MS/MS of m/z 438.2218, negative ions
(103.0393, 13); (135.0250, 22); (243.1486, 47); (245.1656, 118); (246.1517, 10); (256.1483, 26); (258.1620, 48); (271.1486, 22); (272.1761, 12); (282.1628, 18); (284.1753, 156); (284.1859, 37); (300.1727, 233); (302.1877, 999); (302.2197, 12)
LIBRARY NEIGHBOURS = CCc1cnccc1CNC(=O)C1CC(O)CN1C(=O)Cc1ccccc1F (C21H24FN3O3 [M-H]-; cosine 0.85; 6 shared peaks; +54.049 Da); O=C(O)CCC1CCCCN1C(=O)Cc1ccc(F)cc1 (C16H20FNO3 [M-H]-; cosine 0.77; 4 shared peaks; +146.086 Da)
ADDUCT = [M-H]-
CANDIDATE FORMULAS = C19H35ClF5NO2 (+3.3 ppm), C25H30FN3O3 (+4.5 ppm), C30H33NS (-9.8 ppm); 95 CHNOPSFCl formulas within 10 ppm
FORMULA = C25H30FN3O3
FRAGMENTS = 302.1877 C17H24N3O2-; 284.1753 C17H22N3O-; 245.1656 C15H21N2O-; 243.1486 C15H19N2O-
RDBE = 12
SMILES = CC1CC(NC(=O)C2CC(O)CN2C(=O)Cc2ccccc2F)CN1Cc1ccccc1
NAME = N-(1-benzyl-5-methylpyrrolidin-3-yl)-1-[2-(2-fluorophenyl)acetyl]-4-hydroxypyrrolidine-2-carboxamide
INSTRUMENT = Bruker timsTOF Pro 2
COLLISION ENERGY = 40 eV
CCS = 205.8
